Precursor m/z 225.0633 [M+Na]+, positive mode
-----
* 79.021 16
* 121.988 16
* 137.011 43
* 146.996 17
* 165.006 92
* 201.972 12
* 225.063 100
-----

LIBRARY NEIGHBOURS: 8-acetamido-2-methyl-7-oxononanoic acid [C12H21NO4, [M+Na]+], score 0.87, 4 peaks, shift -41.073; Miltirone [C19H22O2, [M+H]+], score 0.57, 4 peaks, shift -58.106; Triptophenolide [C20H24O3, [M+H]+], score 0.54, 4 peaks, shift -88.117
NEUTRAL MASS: 202.0742
FORMULA: C11H10N2O2
GROUPS: carboxylic acid, benzene ring, pyrazole
SMILES: Cc1cn(-c2ccccc2)nc1C(=O)O
NAME: 4-methyl-1-phenyl-1H-pyrazole-3-carboxylic acid
INSTRUMENT: Orbitrap ID-X
COLLISION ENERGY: stepped or merged NCE 15/20/60
